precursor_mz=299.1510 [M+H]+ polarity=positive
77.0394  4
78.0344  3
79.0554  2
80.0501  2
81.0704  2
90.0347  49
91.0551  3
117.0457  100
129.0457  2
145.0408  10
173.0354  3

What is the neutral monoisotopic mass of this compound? 298.1430
Q: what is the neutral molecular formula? C16H18N4O2
Write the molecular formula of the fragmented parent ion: C16H19N4O2+
Connectivity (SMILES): c1ccc(-c2nc(C(=O)N3CC(N)C4(CCC4)C3)co2)cn1
Instrument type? Bruker timsTOF Pro 2
Energy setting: 60 eV
CCS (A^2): 172.1
